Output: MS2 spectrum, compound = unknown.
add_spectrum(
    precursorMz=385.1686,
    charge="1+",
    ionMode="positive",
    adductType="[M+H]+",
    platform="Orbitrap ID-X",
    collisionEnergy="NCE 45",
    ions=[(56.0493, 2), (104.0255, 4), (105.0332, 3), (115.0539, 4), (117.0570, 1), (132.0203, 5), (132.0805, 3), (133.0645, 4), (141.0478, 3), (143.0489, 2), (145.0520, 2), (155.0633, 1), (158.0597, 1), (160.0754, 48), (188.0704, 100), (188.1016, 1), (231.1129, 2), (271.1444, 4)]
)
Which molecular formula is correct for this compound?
C20H24N4O2S
Structure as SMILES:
Cc1csc(N2CCN(C(=O)c3ccc(C(=O)NC4CC4)cc3)CC2C)n1
